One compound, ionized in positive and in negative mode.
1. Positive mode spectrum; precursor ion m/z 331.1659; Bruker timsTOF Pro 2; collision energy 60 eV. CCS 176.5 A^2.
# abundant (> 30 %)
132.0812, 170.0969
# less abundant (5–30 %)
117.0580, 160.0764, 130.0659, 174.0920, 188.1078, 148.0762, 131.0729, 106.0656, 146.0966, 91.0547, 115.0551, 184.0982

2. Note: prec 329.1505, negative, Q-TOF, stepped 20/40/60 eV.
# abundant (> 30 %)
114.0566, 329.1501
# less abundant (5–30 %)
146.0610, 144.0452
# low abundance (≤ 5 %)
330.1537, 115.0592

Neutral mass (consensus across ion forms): 330.1586 from 331.1659 as [M+H]+, 330.1578 from 329.1505 as [M-H]-
{"formula": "C18H22N2O4", "fragments": "from the [M+H]+ precursor, 170.0969 C12H12N+; 160.0764 C10H10NO+; 132.0812 C9H10N+; 130.0659 C9H8N+; 117.0580 C8H7N+", "smiles": "O=C(O)C1CCCN1C(=O)CCCN1C(=O)CCc2ccccc21"}
